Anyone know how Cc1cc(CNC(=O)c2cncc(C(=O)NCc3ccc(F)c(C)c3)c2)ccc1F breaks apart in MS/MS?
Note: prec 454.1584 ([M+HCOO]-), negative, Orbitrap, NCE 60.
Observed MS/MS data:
41.998	14 CNO-
44.998	34
121.040	100 C6H5N2O-
134.041	9 C8H5FN-
136.056	20 C8H7FN-
164.051	12 C9H7FNO-
243.093	19
